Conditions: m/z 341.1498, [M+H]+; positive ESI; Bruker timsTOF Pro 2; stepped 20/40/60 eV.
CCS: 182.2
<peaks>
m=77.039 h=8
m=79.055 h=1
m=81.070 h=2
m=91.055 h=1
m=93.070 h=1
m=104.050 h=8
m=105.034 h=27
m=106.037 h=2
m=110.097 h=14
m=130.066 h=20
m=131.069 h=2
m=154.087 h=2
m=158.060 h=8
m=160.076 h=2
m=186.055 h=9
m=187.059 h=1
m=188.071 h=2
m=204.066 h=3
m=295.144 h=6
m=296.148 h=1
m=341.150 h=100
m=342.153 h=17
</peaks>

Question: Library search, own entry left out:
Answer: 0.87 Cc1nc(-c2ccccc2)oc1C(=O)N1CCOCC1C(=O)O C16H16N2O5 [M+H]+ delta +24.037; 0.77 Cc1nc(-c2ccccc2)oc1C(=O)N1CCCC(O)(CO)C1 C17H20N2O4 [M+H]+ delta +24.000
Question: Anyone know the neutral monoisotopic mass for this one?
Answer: 340.1423
Question: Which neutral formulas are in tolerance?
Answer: C19H20N2O4 (+0.6 ppm), C12H22F6N2S (+5.1 ppm), C11H22ClF5N4 (-8.2 ppm), C15H24N4OS2 (+9.9 ppm); 64 CHNOPSFCl formulas within 10 ppm
Question: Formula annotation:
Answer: C19H20N2O4
Question: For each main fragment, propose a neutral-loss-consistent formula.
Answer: 130.066 C9H8N+; 110.097 C7H12N+; 105.034 C7H5O+
Question: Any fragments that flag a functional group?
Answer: 77.039 = phenyl
Question: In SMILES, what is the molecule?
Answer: n1c(-c2ccccc2)oc(C(=O)N2CC3CCCC3C2C(=O)O)c1C
